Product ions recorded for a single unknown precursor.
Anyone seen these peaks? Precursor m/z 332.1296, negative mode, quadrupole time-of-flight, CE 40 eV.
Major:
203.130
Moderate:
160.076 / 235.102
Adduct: [M-H]-
Formula: C14H19N7OS
Smiles: CCCCc1c(C)nc2nc(SCc3nc(=O)[nH][nH]3)nn2c1C
